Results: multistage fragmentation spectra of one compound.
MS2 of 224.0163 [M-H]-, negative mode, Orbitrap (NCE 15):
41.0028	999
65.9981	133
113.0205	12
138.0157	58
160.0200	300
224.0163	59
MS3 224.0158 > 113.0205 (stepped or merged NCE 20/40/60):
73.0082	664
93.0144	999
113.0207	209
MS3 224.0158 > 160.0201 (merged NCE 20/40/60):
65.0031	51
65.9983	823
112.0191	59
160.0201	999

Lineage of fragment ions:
C10H4F2NO3- -(C4HNO3)-> C6H3F2-
C10H4F2NO3- -(CHFO2)-> C9H3FNO-
formula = C10H5F2NO3
smiles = O=C(O)c1cc(-c2c(F)cccc2F)no1
